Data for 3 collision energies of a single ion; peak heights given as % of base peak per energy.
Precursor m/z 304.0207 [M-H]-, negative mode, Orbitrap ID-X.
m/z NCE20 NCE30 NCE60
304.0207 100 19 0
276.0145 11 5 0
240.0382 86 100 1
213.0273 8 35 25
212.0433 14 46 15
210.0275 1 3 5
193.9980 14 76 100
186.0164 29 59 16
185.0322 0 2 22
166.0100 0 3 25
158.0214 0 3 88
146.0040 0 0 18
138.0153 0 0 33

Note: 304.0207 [C10H6ClF3N5O-] is the top peak at low CE, replaced by 193.9980 [C7H4ClF3N-] once the energy is high.
1. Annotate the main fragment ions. 193.9980 C7H4ClF3N-, 186.0164 C8H3F3NO-, 166.0100 C8H2F2NO-, 158.0214 C7H3F3N-, 138.0153 C7H2F2N-
2. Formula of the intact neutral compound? C10H7ClF3N5O
3. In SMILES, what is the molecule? O=C(Cn1cnnn1)Nc1cc(C(F)(F)F)ccc1Cl
